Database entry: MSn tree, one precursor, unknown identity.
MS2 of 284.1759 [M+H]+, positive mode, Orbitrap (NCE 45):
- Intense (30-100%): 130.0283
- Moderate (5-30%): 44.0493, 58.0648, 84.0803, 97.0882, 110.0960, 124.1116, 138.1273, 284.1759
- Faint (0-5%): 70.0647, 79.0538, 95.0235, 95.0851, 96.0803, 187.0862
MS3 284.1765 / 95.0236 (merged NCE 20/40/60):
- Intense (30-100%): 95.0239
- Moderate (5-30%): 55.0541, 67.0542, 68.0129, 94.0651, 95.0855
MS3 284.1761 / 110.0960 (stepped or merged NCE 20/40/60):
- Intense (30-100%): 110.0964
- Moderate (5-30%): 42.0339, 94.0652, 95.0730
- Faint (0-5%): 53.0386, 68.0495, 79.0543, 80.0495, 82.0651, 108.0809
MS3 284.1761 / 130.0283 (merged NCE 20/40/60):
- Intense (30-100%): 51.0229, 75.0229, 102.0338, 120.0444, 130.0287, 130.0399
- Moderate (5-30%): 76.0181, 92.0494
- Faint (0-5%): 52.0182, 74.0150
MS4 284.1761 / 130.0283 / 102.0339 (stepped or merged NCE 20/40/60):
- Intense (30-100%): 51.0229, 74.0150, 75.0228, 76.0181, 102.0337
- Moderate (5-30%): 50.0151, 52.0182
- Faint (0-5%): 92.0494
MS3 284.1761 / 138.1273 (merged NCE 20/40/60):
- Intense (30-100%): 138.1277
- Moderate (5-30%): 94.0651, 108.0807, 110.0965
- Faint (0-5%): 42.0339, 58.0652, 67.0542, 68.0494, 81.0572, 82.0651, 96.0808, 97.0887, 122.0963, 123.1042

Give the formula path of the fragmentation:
C17H22N3O+, minus C10H10N2O gives C7H12N+
C17H22N3O+, minus C9H18N2 gives C8H4NO+, minus CO gives C7H4N+
C17H22N3O+, minus C8H6N2O gives C9H16N+
Q: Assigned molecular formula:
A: C17H21N3O
Q: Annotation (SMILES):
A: CN1CCCC2CN(C(=O)c3cccc(C#N)c3)CCC21
